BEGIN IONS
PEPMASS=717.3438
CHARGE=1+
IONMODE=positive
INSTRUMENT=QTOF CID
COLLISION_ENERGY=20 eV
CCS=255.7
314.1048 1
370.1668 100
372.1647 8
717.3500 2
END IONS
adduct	[2M+Na]+
formula	C16H29NO5S
groups	ester, amide, sulfone, piperidine
smiles	CC1CCCC(C(=O)OC(C)(C)C)N1C(=O)CS(=O)(=O)C(C)C
